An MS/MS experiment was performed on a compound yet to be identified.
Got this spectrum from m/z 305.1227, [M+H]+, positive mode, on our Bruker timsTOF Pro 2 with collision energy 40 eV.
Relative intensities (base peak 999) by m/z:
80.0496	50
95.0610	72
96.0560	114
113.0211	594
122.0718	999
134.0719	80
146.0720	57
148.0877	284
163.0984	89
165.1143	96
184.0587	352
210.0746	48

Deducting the [M+H]+ adduct from the precursor gives 305.1227 - 1.0073 = 304.1154 Da.
Taking C12H15F3N4O2 from the 41 candidates at 10 ppm (+2.3 ppm error, RDBE 6).
MS2 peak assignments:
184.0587 C6H9F3NO2+, loss of C6H7N3
122.0718 C6H8N3+, loss of C6H8F3NO2
113.0211 C3H4F3O+, loss of C9H12N4O
96.0560 C4H6N3+, loss of C8H10F3NO2
80.0496 C5H6N+, loss of C7H10F3N3O2
Substructures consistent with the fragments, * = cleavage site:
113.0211 *COCC(F)(F)F
96.0560 *N(*)c1ncccn1
Note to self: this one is c1ccnc(N2CCN(C(=O)COCC(F)(F)F)CC2)n1, C12H15F3N4O2.
